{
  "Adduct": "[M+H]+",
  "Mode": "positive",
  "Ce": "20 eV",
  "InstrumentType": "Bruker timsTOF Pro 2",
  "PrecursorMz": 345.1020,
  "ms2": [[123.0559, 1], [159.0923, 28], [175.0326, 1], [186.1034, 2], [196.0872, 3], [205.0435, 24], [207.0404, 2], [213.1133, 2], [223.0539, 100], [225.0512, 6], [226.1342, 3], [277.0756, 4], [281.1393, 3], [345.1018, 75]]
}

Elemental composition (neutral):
C16H16N4O3S
What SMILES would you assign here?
Cc1ccccc1-n1ccnc1S(=O)(=O)Cc1noc(C2CC2)n1
